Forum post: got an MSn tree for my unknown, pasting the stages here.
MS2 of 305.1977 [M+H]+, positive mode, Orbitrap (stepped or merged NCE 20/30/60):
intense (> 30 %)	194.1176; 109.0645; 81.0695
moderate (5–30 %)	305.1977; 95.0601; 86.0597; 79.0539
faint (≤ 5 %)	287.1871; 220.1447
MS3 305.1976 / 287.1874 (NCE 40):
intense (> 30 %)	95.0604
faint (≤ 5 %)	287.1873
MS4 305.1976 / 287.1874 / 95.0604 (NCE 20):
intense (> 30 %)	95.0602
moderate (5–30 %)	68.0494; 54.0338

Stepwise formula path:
C16H25N4O2+, minus H2O gives C16H23N4O+, minus C11H16N2O gives C5H7N2+
So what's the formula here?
C16H24N4O2
Structure, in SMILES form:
Cn1cnc(CNC(=O)C2CCCCC2N2CCCC2=O)c1
